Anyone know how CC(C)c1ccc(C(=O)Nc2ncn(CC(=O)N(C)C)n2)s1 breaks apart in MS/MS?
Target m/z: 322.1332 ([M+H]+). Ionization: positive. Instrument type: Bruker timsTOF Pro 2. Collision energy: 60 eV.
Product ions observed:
79.0543 | 120; 81.0702 | 210; 85.0107 | 407 <C4H5S+>; 91.0547 | 999; 92.0620 | 292; 97.0114 | 328; 110.0193 | 849 <C6H6S+>; 125.0432 | 535 <C7H9S+>; 136.0221 | 193 <C7H6NS+>; 138.0143 | 390; 153.0378 | 719 <C8H9OS+>; 288.0912 | 298 <C13H14N5OS+>
CCS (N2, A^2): 181.6
